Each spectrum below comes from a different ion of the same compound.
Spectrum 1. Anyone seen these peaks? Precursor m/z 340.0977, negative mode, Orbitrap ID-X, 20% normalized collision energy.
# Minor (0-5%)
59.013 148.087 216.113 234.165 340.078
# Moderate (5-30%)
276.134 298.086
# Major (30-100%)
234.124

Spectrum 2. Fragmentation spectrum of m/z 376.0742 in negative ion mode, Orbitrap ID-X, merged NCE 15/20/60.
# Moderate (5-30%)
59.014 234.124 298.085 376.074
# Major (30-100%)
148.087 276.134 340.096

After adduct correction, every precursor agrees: 341.1050 from 340.0977 as [M-H]-; 341.1048 from 376.0742 as [M+Cl]-.
1. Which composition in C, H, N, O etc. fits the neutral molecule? C14H19N3O5S
2. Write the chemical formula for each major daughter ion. from the [M-H]- precursor, 298.086 C12H16N3O4S-; 276.134 C14H18N3O3-
3. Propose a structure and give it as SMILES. CC(=O)OC(C)(C)C(=O)Nc1ccc2c(c1)N(C)S(=O)(=O)N2C
